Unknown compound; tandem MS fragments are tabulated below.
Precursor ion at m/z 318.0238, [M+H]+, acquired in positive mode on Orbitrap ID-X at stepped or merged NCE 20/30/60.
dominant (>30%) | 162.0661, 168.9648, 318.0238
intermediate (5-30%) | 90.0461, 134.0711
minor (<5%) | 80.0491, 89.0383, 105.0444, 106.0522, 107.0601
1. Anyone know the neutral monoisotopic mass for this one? 317.0164
2. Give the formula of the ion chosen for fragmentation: C14H13BrN3O+
3. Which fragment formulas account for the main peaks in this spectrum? 168.9648 C7H6Br+, 162.0661 C8H8N3O+, 134.0711 C7H8N3+, 105.0444 C6H5N2+, 90.0461 C7H6+
4. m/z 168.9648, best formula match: C7H6Br+
5. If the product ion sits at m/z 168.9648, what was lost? C7H7N3O
6. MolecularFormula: C14H12BrN3O
7. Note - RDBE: 10
8. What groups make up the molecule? aniline nitrogen, benzene ring, furan, pyrazole, aryl bromide
9. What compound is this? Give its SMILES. c1cc(Br)ccc1CNc1cc(-c2ccco2)[nH]n1
